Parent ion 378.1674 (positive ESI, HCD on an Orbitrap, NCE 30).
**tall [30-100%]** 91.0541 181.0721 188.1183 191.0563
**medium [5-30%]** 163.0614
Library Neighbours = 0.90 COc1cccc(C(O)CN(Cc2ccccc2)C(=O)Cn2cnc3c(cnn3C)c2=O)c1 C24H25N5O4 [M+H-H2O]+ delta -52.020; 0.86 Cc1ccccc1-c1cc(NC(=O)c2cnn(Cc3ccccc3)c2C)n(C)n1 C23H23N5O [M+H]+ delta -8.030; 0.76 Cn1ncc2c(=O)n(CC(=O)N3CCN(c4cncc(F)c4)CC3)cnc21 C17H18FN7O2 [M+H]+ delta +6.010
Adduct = [M+H]+
Candidate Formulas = C19H19N7O2 (+0.3 ppm), C16H28FN3O2S2 (-1.5 ppm), C14H22F3N7S (-2.2 ppm), C10H28ClN7O4S (-2.9 ppm), C17H24N5O3P (-4.1 ppm); 45 CHNOPSFCl formulas within 5 ppm
Formula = C19H19N7O2
Fragments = 191.0563 C8H7N4O2+; 188.1183 C11H14N3+; 163.0614 C7H7N4O+; 91.0541 C7H7+
Smiles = O=C(Cn1cnc2c(cnn2C)c1=O)Nc1cc(C)nn1Cc1ccccc1
